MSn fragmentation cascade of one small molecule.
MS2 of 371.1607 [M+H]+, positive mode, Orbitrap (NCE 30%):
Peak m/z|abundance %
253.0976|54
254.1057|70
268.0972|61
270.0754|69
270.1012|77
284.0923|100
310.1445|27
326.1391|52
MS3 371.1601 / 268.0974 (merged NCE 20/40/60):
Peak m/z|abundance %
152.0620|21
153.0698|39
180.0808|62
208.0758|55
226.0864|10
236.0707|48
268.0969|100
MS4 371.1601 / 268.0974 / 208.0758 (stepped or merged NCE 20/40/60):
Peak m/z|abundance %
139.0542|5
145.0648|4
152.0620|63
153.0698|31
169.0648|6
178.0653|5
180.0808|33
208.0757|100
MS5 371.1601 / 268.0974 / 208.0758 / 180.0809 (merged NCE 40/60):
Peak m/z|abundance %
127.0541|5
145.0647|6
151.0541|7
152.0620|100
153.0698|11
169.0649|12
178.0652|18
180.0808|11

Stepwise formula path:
C20H23N2O5+, minus C4H9NO2 gives C16H14NO3+, minus C2H4O2 gives C14H10NO+, minus CO gives C13H10N+
{"formula": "C20H22N2O5", "smiles": "COC(=O)c1c(C)nc(C)c(C(=O)OCC(C)C)c1-c1ccccc1N=O", "name": "Dehydronitrosonisoldipine"}
